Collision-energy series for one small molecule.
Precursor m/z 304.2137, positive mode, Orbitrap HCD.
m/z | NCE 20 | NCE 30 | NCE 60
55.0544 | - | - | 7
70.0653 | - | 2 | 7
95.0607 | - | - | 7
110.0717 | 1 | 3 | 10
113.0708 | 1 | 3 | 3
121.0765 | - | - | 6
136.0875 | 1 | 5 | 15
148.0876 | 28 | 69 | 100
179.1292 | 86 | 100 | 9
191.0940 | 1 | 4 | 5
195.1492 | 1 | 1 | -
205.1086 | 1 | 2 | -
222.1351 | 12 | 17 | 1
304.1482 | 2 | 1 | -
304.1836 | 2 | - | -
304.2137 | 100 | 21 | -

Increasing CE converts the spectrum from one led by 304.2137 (C16H26N5O+) to one led by 148.0876 (C8H10N3+).
- How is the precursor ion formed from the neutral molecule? [M+H]+
- Major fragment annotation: 222.1351 C10H16N5O+, 179.1292 C9H15N4+, 148.0876 C8H10N3+, 136.0875 C7H10N3+
- Molecular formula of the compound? C16H25N5O
- What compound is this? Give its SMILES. Cc1ccc(N2CC(N(C)C(=O)NC3CCCCC3)C2)nn1
